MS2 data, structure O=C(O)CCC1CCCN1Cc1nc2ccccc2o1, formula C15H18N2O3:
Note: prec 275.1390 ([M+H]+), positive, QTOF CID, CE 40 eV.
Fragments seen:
# intense, > 30 %
156.1026 [C8H14NO2+]
# moderate, 5–30 %
81.0708 [C6H9+]; 84.0818 [C5H10N+]; 85.0657 [C5H9O+]; 96.0816 [C6H10N+]; 109.0655 [C7H9O+]; 110.0973 [C7H12N+]; 126.0920 [C7H12NO+]; 132.0450 [C8H6NO+]; 138.0919 [C8H12NO+]
# faint, ≤ 5 %
79.0549 [C6H7+]; 85.0293 [C4H5O2+]; 120.0813 [C8H10N+]; 127.0758 [C7H11O2+]
CCS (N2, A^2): 161.2
